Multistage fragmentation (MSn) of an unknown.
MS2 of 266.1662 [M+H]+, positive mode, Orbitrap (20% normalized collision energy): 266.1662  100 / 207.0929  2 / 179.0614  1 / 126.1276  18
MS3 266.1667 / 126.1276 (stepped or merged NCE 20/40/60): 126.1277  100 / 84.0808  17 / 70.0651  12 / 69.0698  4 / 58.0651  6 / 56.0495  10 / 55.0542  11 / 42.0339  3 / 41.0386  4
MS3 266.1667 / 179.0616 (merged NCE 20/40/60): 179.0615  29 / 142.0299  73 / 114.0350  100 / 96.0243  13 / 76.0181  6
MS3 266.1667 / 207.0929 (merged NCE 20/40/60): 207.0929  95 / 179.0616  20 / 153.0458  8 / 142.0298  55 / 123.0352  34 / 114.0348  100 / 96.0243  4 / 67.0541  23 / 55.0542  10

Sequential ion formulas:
C14H21FN3O+, minus C6H5FN2O gives C8H16N+
C14H21FN3O+, minus C5H13N gives C9H8FN2O+
C14H21FN3O+, minus C3H9N gives C11H12FN2O+
Formula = C14H20FN3O
Smiles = C1CC(NC(=O)c2ccc(F)cn2)CCN1C(C)C
